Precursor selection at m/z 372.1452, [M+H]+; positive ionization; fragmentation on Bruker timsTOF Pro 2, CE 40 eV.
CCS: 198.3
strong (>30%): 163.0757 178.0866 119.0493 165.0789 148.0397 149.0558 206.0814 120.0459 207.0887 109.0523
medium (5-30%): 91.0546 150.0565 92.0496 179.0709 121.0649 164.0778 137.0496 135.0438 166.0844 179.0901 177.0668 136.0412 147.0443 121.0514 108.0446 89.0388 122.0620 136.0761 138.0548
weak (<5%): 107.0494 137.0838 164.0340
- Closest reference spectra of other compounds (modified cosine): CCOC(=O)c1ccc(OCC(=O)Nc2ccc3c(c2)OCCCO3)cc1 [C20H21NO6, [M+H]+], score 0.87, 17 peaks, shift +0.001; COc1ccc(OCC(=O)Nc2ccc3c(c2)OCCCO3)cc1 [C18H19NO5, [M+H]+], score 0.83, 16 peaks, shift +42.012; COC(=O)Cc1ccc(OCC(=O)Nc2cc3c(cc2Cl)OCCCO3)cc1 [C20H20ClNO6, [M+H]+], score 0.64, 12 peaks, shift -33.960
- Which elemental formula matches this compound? C20H21NO6
- What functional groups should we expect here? ester; amide; methoxy; benzene ring
- Identity: methyl 2-(4-{[(3,4-dihydro-2H-1,5-benzodioxepin-7-yl)carbamoyl]methoxy}phenyl)acetate
- Which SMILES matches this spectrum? N(C(=O)COc1ccc(CC(=O)OC)cc1)c1ccc2c(c1)OCCCO2
